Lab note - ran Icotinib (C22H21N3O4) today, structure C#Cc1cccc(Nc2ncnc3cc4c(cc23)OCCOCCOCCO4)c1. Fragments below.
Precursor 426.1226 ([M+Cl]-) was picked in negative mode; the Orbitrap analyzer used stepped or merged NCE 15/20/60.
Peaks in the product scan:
186.0302 / 5,
199.0378 / 4,
244.0870 / 5,
246.0663 / 13,
258.0662 / 3,
260.0819 / 3,
272.0824 / 7,
274.0611 / 11,
286.0614 / 16,
300.0768 / 9,
302.0926 / 8,
390.1445 / 100 (C22H20N3O4-)
